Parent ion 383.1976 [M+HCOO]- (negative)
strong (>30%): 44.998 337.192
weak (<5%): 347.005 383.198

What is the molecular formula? C21H26N2O2. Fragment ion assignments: 337.192 C21H25N2O2-. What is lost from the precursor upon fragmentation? CH2O2 (formic acid from the adduct) to 337.192. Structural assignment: CC(NC(=O)CCCC(=O)NC(C)c1ccccc1)c1ccccc1. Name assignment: N,N'-bis(1-phenylethyl)pentanediamide. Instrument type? Orbitrap ID-X. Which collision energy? 15% (normalized).
